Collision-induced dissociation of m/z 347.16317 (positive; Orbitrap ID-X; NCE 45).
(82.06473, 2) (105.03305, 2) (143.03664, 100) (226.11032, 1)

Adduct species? [M+H]+
Possible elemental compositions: C18H23ClN4O (-0.4 ppm), C9H27N6O4PS (+2.0 ppm), C16H27FN2OS2 (+2.9 ppm), C13H23ClF4N4 (+3.3 ppm); 32 CHNOPSFCl formulas within 5 ppm
What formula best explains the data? C18H23ClN4O
Top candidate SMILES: Cc1c(Cl)c(CN2CCC(NC(=O)c3ccccc3)CC2)nn1C
